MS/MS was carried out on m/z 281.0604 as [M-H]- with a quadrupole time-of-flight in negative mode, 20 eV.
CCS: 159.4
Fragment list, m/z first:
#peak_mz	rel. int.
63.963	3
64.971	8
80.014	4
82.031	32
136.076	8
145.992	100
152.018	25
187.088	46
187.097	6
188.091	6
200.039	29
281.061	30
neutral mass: 282.0674
formula: C12H14N2O4S
rdbe: 7
smiles: O=S(=O)(Cc1ccon1)NC(CO)c1ccccc1
